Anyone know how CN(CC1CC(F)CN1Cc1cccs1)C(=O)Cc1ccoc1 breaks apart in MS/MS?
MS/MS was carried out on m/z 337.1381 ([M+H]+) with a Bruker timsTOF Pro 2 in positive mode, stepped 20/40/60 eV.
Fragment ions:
97.0114 100
102.0721 8 C5H9FN+
133.1142 4 C6H14FN2+
205.0324 3
306.0967 16 C16H17FNO2S+
337.1389 36 C17H22FN2O2S+
CCS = 173.4
